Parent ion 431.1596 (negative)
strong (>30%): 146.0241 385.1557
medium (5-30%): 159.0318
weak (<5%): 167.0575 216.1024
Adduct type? [M+HCOO]-. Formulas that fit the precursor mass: C15H28ClFN2O6 (-1.5 ppm), C19H23ClN6O (-2.0 ppm), C24H22N2O3 (-4.3 ppm); 51 CHNOPSFCl formulas within 5 ppm. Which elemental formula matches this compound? C24H22N2O3. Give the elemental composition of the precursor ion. C25H23N2O5-. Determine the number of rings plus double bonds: 15. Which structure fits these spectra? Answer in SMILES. CC(C)CC(C(=O)Nc1ccc2ccccc2c1)N1C(=O)c2ccccc2C1=O. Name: 2-(1,3-dioxo-1,3-dihydro-2H-isoindol-2-yl)-4-methyl-N-(2-naphthyl)pentanamide. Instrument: Orbitrap ID-X. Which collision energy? NCE 30.
